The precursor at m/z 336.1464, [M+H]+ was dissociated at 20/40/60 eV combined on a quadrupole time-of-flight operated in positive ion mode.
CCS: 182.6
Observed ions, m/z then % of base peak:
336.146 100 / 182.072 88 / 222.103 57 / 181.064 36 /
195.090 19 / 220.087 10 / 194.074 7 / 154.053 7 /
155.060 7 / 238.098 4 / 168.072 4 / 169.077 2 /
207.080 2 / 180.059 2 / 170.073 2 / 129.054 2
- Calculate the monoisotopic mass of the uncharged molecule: 335.1382
- Which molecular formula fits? C18H17N5O2
- Which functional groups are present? alcohol, aniline nitrogen, nitrile, benzene ring, pyridine, pyrrolidine, pyrazole
- Structure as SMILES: Cn1cc(OC2CN(c3c(C#N)cnc4ccccc34)CC2O)cn1
